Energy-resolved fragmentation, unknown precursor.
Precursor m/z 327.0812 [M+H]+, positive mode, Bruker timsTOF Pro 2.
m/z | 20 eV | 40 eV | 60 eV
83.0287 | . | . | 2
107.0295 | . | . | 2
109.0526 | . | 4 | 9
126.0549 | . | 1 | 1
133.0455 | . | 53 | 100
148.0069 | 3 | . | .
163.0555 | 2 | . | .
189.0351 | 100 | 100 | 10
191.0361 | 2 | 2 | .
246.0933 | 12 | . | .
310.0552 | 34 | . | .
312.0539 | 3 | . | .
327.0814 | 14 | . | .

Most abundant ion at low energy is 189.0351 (C11H6FO2+); at high energy it is 133.0455 (C9H6F+).
- Annotate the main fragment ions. 310.0552 C14H13FNO4S+, 246.0933 C14H13FNO2+, 189.0351 C11H6FO2+, 133.0455 C9H6F+
- Molecular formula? C14H15FN2O4S
- Tentative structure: Fc1ccccc1-c1ccc(C(=O)NCCCS(N)(=O)=O)o1
